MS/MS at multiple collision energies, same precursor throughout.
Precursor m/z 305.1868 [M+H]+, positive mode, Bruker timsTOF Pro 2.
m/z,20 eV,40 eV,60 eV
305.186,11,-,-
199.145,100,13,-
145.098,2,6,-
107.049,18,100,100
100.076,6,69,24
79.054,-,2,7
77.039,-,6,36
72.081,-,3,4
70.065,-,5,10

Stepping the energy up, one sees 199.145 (C10H19N2O2+) lose its lead to 107.049 (C7H7O+).
Fragments	199.145 C10H19N2O2+, 107.049 C7H7O+, 100.076 C5H10NO+, 77.039 C6H5+
Formula	C17H24N2O3
Smiles	CN1CCOC(C(=O)N(Cc2ccc(O)cc2)CC2CC2)C1
